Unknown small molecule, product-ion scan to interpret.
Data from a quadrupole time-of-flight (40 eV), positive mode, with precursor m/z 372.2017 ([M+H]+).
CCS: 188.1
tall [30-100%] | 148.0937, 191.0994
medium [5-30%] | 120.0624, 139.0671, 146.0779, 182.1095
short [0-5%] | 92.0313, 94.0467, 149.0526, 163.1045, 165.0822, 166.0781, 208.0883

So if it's [M+H]+, the molecule itself is 372.2017 - 1.0073 = 371.1944 Da.
Mass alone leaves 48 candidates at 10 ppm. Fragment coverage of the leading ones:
C11H29N7O5S -1.8 ppm, 100%
C17H24F3N5O +3.0 ppm, 100%
C20H23F2N5 +6.1 ppm, 100%
Equally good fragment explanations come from C17H24F3N5O and C20H23F2N5. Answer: C17H24F3N5O, with +3.0 ppm error and RDBE 7.
With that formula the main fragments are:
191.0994 C8H13F2N2O+, loss of C9H12FN3
148.0937 C7H12F2N+, loss of C10H13FN4O
146.0779 C7H10F2N+, loss of C10H15FN4O
139.0671 C7H8FN2+, loss of C10H17F2N3O
120.0624 C5H8F2N+, loss of C12H17FN4O
Substructure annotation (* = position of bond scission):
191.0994 *C(=O)NCC1CCCN1CC(F)F
148.0937 *CC1CCCN1CC(F)F
146.0779 *CC1CCCN1CC(F)F
120.0624 *CCCN(*)CC(F)F
So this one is N-{[1-(2,2-difluoroethyl)pyrrolidin-2-yl]methyl}-4-(3-fluoropyridin-2-yl)piperazine-1-carboxamide, C17H24F3N5O, with SMILES O=C(NCC1CCCN1CC(F)F)N1CCN(c2ncccc2F)CC1.
Stereochemistry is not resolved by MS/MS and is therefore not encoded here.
